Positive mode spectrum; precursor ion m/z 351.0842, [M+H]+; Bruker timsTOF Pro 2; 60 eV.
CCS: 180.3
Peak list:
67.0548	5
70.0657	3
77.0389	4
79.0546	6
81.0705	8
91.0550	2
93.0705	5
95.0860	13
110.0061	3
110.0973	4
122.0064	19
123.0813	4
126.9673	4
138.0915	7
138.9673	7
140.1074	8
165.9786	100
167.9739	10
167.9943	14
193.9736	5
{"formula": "C16H18N2O3S2", "smiles": "O=C(O)CCC1CCCCN1C(=O)c1cnc(-c2cccs2)s1", "name": "3-{1-[2-(thiophen-2-yl)-1,3-thiazole-5-carbonyl]piperidin-2-yl}propanoic acid"}
